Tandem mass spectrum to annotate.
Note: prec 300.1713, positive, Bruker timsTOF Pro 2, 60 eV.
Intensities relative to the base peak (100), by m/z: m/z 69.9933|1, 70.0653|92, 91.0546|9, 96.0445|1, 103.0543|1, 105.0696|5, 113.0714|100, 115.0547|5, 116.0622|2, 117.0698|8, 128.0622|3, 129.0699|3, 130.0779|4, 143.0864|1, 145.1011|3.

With [M+H]+ as the ion type, we get M = 300.1713 - 1.0073 = 299.1640.
How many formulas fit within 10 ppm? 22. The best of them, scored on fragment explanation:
C14H22FN3O3 -1.7 ppm, 97%
C17H21N3O2 +2.2 ppm, 100%
C10H18FN9O +7.3 ppm, 100%
Tie-break: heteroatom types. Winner C17H21N3O2 (+2.2 ppm, RDBE 9); runner-up C10H18FN9O needs more element kinds.
Interpreting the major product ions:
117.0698 C9H9+, loss of C8H13N3O2
115.0547 C9H7+, loss of C8H15N3O2
113.0714 C5H9N2O+, loss of C12H13NO
91.0546 C7H7+, loss of C10H15N3O2; benzyl/tropylium
70.0653 C4H8N+, loss of C13H14N2O2
Each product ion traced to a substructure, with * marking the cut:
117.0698 *CCCc1ccccc1*
115.0547 *CCCc1ccccc1*
113.0714 *Nc1nc(C)c(C)o1
91.0546 *Cc1ccccc1*
Answer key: 3-(4,5-dimethyl-1,3-oxazol-2-yl)-1-[(1,2,3,4-tetrahydronaphthalen-1-yl)methyl]urea (C17H21N3O2); SMILES C1Cc2ccccc2C(CNC(=O)Nc2nc(C)c(C)o2)C1
